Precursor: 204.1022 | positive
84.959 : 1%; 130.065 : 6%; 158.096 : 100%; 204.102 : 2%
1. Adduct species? [M+H]+
2. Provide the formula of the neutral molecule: C12H13NO2
3. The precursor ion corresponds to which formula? C12H14NO2+
4. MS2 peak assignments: 158.096 C11H12N+; 130.065 C9H8N+
5. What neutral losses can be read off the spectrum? CH2O2 (formic acid (or H2O + CO)) to 158.096
6. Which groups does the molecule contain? carboxylic acid; benzene ring; indole
7. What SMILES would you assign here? c1cccc2c1c(CC(=O)O)cn2CC
8. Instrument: Orbitrap ID-X
9. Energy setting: NCE 30%
